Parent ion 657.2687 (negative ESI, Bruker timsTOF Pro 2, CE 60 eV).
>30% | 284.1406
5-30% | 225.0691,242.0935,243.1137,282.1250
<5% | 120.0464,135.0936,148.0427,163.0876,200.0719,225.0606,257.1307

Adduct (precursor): [2M-H]-. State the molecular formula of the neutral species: C17H19N3O4. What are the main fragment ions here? 284.1406 C16H18N3O2-; 282.1250 C16H16N3O2-; 242.0935 C13H12N3O2-; 135.0936 C8H11N2-; 120.0464 C7H6NO-. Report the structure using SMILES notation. CC(C)Nc1ccc(C(=O)N2CCc3occc3C2C(=O)O)cn1.
